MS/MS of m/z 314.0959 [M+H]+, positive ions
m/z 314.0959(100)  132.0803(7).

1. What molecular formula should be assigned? C16H15N3O2S
2. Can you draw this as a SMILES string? O=S1(=O)N=C(N2CCC(c3ccccn3)C2)c2ccccc21
3. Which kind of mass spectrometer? Orbitrap ID-X
4. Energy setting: NCE 20%
